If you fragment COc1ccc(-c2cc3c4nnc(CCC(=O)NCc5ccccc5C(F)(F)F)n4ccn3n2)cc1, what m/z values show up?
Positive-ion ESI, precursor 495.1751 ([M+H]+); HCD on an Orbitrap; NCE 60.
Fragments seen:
105.069:9 109.044:3[C7H6F+] 137.039:7 159.041:15 224.068:2 278.104:100[C15H12N5O+] 292.120:7 320.114:14[C17H14N5O2+]
